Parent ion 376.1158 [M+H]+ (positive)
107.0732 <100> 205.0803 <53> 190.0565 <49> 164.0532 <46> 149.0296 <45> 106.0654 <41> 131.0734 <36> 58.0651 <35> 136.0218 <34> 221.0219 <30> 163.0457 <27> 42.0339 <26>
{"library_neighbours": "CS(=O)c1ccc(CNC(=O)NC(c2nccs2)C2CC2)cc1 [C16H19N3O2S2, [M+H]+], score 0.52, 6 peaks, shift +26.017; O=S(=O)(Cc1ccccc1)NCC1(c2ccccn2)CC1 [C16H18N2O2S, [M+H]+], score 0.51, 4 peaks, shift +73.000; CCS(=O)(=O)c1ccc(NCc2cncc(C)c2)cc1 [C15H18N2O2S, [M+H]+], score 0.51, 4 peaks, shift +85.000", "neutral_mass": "375.1075", "candidate_formulas": "C26H17NS (+0.9 ppm), C18H13N7O3 (+1.4 ppm), C16H15F2N7S (+2.0 ppm), C18H21N3O2S2 (+2.7 ppm); 56 CHNOPSFCl formulas within 5 ppm", "formula": "C18H21N3O2S2", "groups": "aniline nitrogen, sulfonamide, benzene ring, thiophene, pyrazole", "smiles": "Cc1cccc(NS(=O)(=O)c2c(C)sc(C)c2-c2n[nH]c(C)c2C)c1", "name": "4-(3,4-DIMETHYL-1H-PYRAZOL-5-YL)-2,5-DIMETHYL-N-(3-METHYLPHENYL)THIOPHENE-3-SULFONAMIDE", "instrument": "Orbitrap ID-X", "collision_energy": "60% (normalized)"}
